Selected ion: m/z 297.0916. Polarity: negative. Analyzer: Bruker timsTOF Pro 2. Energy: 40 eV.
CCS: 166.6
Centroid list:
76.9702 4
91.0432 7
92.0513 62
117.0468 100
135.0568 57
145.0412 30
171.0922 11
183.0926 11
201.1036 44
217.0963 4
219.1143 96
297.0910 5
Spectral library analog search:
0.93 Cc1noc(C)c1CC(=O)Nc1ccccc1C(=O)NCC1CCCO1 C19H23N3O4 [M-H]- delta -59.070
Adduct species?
[M-H]-
Monoisotopic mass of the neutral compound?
298.0987
Which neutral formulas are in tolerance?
C13H18N2O4S (+0.5 ppm), C16H15ClN4 (+1.2 ppm), C10H16F6O3 (-5.0 ppm), C14H19FN2S2 (+5.1 ppm), C19H13F3 (+6.5 ppm); 45 CHNOPSFCl formulas within 10 ppm
Provide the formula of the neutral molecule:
C13H18N2O4S
Assigned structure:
CS(=O)(=O)Nc1ccccc1C(=O)NCC1CCCO1
Give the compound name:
2-methanesulfonamido-N-[(oxolan-2-yl)methyl]benzamide
